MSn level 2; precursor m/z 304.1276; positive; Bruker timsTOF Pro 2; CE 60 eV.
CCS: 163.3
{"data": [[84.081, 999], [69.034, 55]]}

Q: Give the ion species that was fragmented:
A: [M+H]+
Q: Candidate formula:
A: C13H16F3N3O2
Q: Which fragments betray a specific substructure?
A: 84.081 = tetrahydropyridinium (piperidine type)
Q: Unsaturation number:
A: 6
Q: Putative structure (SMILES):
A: C1CCCC(c2nnc(CC(F)(F)F)o2)N1C(=O)C1CC1
